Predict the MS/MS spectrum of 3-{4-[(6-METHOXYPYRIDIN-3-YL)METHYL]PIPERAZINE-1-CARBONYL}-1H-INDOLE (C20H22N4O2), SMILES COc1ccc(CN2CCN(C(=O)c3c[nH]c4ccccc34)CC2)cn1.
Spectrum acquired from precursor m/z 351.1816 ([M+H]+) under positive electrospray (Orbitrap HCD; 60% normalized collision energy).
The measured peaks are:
144.044 76
124.075 10
122.059 100
116.049 7
94.065 11
85.076 3
67.054 4
53.038 10
